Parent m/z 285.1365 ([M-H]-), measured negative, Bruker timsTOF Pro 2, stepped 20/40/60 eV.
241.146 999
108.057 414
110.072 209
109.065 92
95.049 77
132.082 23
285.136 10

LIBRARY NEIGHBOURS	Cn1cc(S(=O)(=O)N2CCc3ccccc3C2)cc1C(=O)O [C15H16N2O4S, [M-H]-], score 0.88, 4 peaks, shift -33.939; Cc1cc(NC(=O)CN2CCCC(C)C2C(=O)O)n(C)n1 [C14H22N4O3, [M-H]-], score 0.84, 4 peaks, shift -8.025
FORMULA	C15H18N4O2
FRAGMENTS	241.146 C14H17N4-, 110.072 C5H8N3-, 109.065 C7H9O-, 108.057 C5H6N3-
SMILES	CC(c1nc(C)n[nH]1)N1Cc2ccccc2C(C(=O)O)C1
